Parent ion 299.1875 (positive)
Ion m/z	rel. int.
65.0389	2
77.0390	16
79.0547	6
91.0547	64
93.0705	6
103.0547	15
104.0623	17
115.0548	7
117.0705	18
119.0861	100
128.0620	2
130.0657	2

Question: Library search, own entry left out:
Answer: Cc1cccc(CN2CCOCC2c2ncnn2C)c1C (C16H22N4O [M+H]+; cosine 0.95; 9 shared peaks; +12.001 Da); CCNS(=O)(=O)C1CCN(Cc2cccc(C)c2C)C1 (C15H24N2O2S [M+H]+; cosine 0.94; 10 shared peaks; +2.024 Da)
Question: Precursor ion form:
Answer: [M+H]+
Question: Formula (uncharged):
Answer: C17H22N4O
Question: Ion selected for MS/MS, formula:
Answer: C17H23N4O+
Question: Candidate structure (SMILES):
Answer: Cc1ccc(C)c(CNc2cnn(CC(=O)NC3CC3)c2)c1
Question: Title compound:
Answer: N-cyclopropyl-2-(4-{[(2,5-dimethylphenyl)methyl]amino}-1H-pyrazol-1-yl)acetamide
Question: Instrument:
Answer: Bruker timsTOF Pro 2
Question: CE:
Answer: 60 eV
Question: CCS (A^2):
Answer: 180.4
